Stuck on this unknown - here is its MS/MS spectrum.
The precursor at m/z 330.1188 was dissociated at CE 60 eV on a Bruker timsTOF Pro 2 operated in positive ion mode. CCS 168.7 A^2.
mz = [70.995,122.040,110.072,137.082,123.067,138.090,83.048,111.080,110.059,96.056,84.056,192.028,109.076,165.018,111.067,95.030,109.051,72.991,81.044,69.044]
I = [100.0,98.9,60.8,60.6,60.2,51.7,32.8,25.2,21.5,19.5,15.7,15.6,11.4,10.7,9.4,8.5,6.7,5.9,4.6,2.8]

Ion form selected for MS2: [M+H]+
Can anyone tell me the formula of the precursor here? C16H17FN5S+
What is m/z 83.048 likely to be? C3H5N3+
Molecular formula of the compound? C16H16FN5S
Name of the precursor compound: 2-(4-fluorophenyl)-4-({3-methyl-5H,6H,7H,8H-[1,2,4]triazolo[4,3-a]pyrazin-7-yl}methyl)-1,3-thiazole
Give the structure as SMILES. Cc1nnc2n1CCN(Cc1csc(-c3ccc(F)cc3)n1)C2
